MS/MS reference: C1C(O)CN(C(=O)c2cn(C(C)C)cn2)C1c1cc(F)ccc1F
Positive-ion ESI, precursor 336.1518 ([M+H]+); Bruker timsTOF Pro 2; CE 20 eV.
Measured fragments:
|ProductMz|Relative|
|---|---|
|336.152|999|
|318.142|303|
|301.115|23|
|196.109|770|
|182.079|26|
|155.082|71|
|137.072|700|
|95.025|33|
Ion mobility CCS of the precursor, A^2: 174.5
